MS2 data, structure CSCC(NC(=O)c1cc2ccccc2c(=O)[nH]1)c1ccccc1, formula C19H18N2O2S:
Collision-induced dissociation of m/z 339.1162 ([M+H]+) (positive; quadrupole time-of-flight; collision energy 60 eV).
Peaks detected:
- 77.039 [29]
- 79.020 [3]
- 91.052 [16]
- 103.054 [100]
- 104.063 [57]
- 117.071 [7]
- 135.026 [44]
- 136.034 [51]
